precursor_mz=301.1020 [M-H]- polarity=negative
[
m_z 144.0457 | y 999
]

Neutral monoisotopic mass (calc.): 302.1089. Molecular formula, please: C16H18N2O2S. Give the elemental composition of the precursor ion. C16H17N2O2S-. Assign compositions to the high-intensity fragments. 144.0457 C9H6NO-. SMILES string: CCCC1SCCN1C(=O)c1cc2ccccc2c(=O)[nH]1. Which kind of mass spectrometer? Bruker timsTOF Pro 2. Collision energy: 40 eV. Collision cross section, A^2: 172.3.
